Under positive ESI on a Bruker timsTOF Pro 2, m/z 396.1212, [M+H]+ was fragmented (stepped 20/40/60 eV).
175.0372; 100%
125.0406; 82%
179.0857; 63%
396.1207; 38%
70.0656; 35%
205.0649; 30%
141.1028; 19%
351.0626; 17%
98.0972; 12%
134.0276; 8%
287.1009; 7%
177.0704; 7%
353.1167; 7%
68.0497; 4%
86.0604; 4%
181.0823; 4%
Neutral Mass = 395.1127
Candidate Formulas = C9H24F2N7O2PS2 (+0.2 ppm), C18H14FN7O3 (-0.7 ppm), C15H20F3N3O4S (+3.2 ppm); 155 CHNOPSFCl formulas within 10 ppm
Formula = C15H20F3N3O4S
Smiles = CCNS(=O)(=O)C1CCN(C(=O)NCc2ccc(OC(F)F)c(F)c2)C1
